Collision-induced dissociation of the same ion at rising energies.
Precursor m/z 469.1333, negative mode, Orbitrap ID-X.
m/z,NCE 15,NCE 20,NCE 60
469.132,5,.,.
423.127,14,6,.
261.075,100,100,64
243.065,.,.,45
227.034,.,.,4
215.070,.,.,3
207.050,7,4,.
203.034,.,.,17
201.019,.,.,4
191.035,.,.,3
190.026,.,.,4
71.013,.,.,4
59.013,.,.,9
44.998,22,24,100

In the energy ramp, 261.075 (C14H13O5-) starts as the base peak and 44.998 (CHO2-) ends as it.
1. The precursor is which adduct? [M+HCOO]-
2. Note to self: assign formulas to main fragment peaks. 423.127 C20H23O10-, 261.075 C14H13O5-, 243.065 C14H11O4-, 203.034 C11H7O4-, 44.998 CHO2-
3. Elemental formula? C20H24O10
4. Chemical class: Coumarins and derivatives / Coumarin glycosides
5. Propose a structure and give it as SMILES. CC(C)(O)C1Cc2cc3ccc(=O)oc3c(OC3OC(CO)C(O)C(O)C3O)c2O1
6. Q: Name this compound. Rutarin
